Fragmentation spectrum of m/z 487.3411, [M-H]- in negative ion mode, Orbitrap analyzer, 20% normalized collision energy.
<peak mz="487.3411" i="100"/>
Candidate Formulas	C18H46ClFN10O2 (+1.2 ppm), C24H46F2N6S (+2.3 ppm), C30H48O5 (-3.7 ppm); 26 CHNOPSFCl formulas within 5 ppm
Formula	C30H48O5
Rdbe	7
